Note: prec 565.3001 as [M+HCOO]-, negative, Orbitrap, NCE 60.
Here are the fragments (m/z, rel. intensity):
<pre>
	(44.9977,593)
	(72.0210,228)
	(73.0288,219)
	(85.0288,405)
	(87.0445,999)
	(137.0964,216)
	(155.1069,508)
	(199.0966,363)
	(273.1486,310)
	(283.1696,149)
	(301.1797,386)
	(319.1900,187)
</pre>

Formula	C29H44O8
Class	Lipids and lipid-like molecules > Prenol lipids > Triterpenoids
Name	Cyasterone
Smiles	CC1OC(=O)C(C)C1CC(O)C(C)(O)C1CCC2(O)C3=CC(=O)C4CC(O)C(O)CC4(C)C3CCC12C
